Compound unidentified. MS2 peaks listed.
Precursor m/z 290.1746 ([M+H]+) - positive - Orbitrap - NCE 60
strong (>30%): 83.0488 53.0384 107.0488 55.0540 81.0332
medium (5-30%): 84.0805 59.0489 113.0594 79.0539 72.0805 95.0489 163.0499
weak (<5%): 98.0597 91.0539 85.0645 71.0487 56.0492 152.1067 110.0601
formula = C17H23NO3
smiles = O1c2ccccc2CN(CC2(C(=O)OC)CC2)CC1(C)C
